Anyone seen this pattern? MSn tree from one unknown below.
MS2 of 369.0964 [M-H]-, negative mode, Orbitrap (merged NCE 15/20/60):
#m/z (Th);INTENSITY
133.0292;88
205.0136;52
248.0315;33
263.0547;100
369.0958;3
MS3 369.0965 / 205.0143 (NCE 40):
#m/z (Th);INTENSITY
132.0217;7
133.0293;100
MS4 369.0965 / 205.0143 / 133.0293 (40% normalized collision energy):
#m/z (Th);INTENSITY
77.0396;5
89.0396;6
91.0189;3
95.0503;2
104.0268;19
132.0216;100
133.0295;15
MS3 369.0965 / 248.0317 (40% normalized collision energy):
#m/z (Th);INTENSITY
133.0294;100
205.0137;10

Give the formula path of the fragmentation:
C20H17O7-, minus C10H12O2 gives C10H5O5-, minus C2O3 gives C8H5O2-
C20H17O7-, minus C8H9O gives C12H8O6-
What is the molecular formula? C20H18O7. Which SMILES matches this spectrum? COC(=O)C1(Cc2ccc(O)cc2)OC(=O)C(OC)=C1c1ccc(O)cc1. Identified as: 2-O-methylbutyrolactone II.
